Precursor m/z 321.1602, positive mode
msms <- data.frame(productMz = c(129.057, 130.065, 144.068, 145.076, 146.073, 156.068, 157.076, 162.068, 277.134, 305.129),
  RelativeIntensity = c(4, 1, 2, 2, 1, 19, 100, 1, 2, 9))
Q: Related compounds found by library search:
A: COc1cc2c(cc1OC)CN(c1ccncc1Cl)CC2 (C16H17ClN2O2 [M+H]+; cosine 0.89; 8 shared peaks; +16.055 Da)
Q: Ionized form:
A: [M+H]+
Q: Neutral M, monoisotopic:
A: 320.1525
Q: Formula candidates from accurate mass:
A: C13H25F4O2P (+0.3 ppm), C12H22ClFN6O (+0.5 ppm), C20H20N2O2 (+1.4 ppm), C14H26Cl2N4 (-1.7 ppm); 19 CHNOPSFCl formulas within 5 ppm
Q: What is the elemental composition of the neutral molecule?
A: C20H20N2O2
Q: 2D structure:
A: COc1cc2c(cc1OC)CN(c1ccnc3ccccc13)CC2
Q: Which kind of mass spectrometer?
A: Orbitrap ID-X
Q: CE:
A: 60% (normalized)
